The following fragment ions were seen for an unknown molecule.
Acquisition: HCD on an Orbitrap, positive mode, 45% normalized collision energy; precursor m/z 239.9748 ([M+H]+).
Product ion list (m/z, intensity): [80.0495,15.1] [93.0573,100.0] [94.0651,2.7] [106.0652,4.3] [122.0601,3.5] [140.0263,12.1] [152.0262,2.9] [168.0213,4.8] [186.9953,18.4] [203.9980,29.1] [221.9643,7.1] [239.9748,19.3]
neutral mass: 238.9671
precursor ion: C8H9Cl3NO+
neutral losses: ClH (hydrogen chloride) to 203.9980
formula: C8H8Cl3NO
rdbe: 4
class: Pyridines and derivatives
name: PETCM
smiles: OC(Cc1ccncc1)C(Cl)(Cl)Cl
